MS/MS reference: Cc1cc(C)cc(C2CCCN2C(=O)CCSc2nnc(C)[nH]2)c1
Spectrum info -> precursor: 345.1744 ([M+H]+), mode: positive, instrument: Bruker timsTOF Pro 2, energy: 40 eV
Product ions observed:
70.0660(0.04), 84.0453(0.02), 105.0705(0.04), 116.0283(0.46), 117.0706(0.04), 119.0863(0.06), 124.0763(0.02), 129.0705(0.03), 131.0860(0.10), 144.0939(0.15), 157.1019(0.03), 159.1173(1.00), 170.0387(0.06), 176.1440(0.04), 230.1546(0.06)
